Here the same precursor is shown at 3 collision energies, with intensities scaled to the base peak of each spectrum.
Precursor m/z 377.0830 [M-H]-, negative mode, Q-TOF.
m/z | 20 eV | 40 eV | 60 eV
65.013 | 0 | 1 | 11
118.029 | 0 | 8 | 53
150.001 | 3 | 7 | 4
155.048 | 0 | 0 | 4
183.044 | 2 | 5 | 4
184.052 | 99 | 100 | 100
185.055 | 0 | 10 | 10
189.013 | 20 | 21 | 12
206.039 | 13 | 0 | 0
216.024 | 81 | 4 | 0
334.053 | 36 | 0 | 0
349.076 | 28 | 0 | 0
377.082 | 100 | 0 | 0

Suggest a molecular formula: C18H14N6O2S. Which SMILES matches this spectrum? COc1ccc(-c2nsc(NC(=O)c3ccccc3-n3ccnn3)n2)cc1. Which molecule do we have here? N-[3-(4-methoxyphenyl)-1,2,4-thiadiazol-5-yl]-2-(1H-1,2,3-triazol-1-yl)benzamide.
